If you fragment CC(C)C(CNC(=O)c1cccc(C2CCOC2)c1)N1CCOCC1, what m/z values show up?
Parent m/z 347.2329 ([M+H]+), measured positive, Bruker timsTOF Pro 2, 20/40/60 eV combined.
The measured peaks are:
91.055  11 C7H7+;
100.076  2 C5H10NO+;
119.050  10 C8H7O+;
128.062  2 C10H8+;
129.070  3 C10H9+;
131.086  10 C10H11+;
147.081  4 C10H11O+;
162.092  3 C10H12NO+;
175.076  100 C11H11O2+;
192.102  3 C11H14NO2+;
260.165  39 C16H22NO2+;
347.234  54 C20H31N2O3+
Collision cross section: 191.6
